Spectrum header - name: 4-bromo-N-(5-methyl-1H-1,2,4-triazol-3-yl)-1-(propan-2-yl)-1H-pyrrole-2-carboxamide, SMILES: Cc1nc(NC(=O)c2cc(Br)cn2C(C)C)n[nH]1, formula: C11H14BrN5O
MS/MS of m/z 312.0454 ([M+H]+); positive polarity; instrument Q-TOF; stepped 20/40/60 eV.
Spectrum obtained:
92.9337/0.07
116.9337/0.07
143.9451/0.32
171.9399/0.76
213.9867/1.00
312.0460/0.04
